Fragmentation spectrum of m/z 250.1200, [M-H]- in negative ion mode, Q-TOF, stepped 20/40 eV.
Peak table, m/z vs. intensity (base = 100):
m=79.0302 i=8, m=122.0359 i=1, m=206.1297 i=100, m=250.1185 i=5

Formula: C12H17N3O3
Smiles: CCC(C)(CC)NC(=O)c1cnc(C(=O)O)cn1
